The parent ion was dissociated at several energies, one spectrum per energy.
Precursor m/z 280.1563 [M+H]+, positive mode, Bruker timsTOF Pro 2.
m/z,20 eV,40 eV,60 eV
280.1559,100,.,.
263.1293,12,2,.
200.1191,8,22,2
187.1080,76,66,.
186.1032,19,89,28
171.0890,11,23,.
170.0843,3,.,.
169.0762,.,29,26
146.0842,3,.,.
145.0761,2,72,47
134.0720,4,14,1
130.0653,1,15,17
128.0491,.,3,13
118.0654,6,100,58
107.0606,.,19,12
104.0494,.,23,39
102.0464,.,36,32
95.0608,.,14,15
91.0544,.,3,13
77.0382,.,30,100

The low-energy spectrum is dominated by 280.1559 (C16H18N5+), the high-energy spectrum by 77.0382 (C6H5+).
Fragment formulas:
263.1293 C16H15N4+, 200.1191 C12H14N3+, 186.1032 C11H12N3+, 169.0762 C11H9N2+, 107.0606 C6H7N2+, 95.0608 C5H7N2+, 77.0382 C6H5+
State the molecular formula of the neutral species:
C16H17N5
Resolved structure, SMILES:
Cc1nn(-c2ccccc2)c(C)c1NCc1ncccn1
What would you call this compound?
3,5-dimethyl-1-phenyl-N-[(pyrimidin-2-yl)methyl]-1H-pyrazol-4-amine
